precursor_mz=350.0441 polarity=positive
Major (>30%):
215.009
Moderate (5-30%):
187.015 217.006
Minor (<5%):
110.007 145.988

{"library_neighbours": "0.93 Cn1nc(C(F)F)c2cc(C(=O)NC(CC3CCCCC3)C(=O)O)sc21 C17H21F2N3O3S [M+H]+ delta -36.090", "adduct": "[M+H]+", "formula": "C12H13F2N3O3S2", "fragments": "215.009 C8H5F2N2OS+", "smiles": "Cn1nc(C(F)F)c2cc(C(=O)NC3CCS(=O)(=O)C3)sc21", "name": "3-(difluoromethyl)-N-(1,1-dioxo-1lambda6-thiolan-3-yl)-1-methyl-1H-thieno[2,3-c]pyrazole-5-carboxamide", "instrument": "Bruker timsTOF Pro 2", "collision_energy": "40 eV", "ccs": "178.5"}
